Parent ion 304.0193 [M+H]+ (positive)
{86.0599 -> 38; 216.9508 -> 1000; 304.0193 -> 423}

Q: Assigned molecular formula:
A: C11H14INO
Q: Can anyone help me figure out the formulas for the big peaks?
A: 216.9508 C7H6I+; 86.0599 C4H8NO+
Q: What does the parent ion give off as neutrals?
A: C4H9NO (morpholine) to 216.9508
Q: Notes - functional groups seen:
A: tertiary amine; benzene ring; morpholine
Q: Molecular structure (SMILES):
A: Ic1ccc(CN2CCOCC2)cc1
Q: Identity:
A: 4-(4-Iodobenzyl)morpholine
Q: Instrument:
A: Orbitrap ID-X
Q: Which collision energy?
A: NCE 20
